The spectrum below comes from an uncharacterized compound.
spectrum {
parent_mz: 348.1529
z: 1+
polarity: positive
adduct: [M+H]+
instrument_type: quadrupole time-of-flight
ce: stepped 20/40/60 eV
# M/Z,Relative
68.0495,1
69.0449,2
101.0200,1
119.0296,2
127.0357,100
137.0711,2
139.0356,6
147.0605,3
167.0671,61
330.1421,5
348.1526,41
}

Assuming [M+H]+, what neutral mass results? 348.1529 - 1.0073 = 347.1456 Da.
Accurate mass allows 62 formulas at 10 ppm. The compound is C18H19F2N3O2 (+3.1 ppm, 10 rings plus double bonds).
Going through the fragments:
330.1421 C18H18F2N3O+, loss of water (H2O)
167.0671 C10H9F2+, loss of C8H11N3O2
139.0356 C8H5F2+, loss of C10H15N3O2
127.0357 C7H5F2+, loss of C11H15N3O2
Bond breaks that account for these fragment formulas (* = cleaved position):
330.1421 *C1CC(NC(=O)C2(c3c(F)cccc3F)CCC2)C1n1cccn1
167.0671 *C1(c2c(F)cccc2F)CCC1
Compound: O=C(NC1CC(O)C1n1cccn1)C1(c2c(F)cccc2F)CCC1; Formula: C18H19F2N3O2
